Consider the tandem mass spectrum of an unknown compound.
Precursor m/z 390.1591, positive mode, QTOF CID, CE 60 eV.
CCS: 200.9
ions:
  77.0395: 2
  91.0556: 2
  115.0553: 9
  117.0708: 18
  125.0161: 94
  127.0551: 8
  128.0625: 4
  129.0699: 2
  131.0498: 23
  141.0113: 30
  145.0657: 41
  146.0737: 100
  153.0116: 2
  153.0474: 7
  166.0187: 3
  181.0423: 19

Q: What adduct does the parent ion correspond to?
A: [M+H]+
Q: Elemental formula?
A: C20H24ClN3O3
Q: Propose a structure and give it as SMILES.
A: C(=O)(CCc1nc(C2CCCC2)no1)NC1CCCOc2cc(Cl)ccc21
